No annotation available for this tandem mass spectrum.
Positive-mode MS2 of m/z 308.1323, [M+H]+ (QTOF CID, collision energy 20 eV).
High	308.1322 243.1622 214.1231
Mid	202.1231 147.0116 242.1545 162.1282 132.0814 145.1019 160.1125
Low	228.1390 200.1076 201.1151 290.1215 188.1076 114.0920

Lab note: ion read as [M+H]+, so M = 308.1323 - 1.0073 = 307.1250 Da.
Searched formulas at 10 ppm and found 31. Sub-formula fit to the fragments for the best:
C11H16F3N5O2 -1.9 ppm, 60%
C16H21NO3S +2.6 ppm, 97%
C11H19F2N5OS -9.2 ppm, 96%
C16H18FNO4 +9.9 ppm, 60%
Formula C16H21NO3S matches the most product ion signal (+2.6 ppm, 7 rings plus double bonds).
With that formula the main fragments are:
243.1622 C16H21NO+, loss of HO2S
242.1545 C16H20NO+, loss of H2O2S
214.1231 C14H16NO+, loss of C2H6O2S
202.1231 C13H16NO+, loss of C3H6O2S
162.1282 C11H16N+, loss of C5H6O3S
147.0116 C5H7O3S+, loss of C11H15N
132.0814 C9H10N+, loss of C7H12O3S
Fragments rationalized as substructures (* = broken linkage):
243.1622 *CC(C*)CC(=O)N1Cc2ccccc2CC1CC
242.1545 *CC(C*)CC(=O)N1Cc2ccccc2CC1CC
214.1231 *C(*)CC(=O)N1Cc2ccccc2CC1CC
202.1231 *CC(=O)N1Cc2ccccc2CC1CC
It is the C16H21NO3S compound drawn as CCC1Cc2ccccc2CN1C(=O)CC1CS(=O)(=O)C1.
